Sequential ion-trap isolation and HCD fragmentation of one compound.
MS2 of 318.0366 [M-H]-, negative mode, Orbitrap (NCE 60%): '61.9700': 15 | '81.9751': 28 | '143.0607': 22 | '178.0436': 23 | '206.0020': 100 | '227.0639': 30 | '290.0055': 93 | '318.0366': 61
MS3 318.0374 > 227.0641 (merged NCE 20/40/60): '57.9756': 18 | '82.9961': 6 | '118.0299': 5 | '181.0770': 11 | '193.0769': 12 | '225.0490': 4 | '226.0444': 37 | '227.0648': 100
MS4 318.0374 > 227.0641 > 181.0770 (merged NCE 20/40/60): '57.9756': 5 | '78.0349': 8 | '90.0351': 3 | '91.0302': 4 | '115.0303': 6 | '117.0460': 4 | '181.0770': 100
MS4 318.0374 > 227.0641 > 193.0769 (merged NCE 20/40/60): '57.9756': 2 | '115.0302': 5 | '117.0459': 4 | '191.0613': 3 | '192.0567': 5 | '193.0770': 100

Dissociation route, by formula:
C14H12N3O2S2- -(CHNO2S)-> C13H11N2S- -(CH2S)-> C12H9N2-
C14H12N3O2S2- -(CHNO2S)-> C13H11N2S- -(H2S)-> C13H9N2-
Q: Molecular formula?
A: C14H13N3O2S2
Q: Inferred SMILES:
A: O=S1(=O)N=C(Nc2nc3c(s2)CCCC3)c2ccccc21
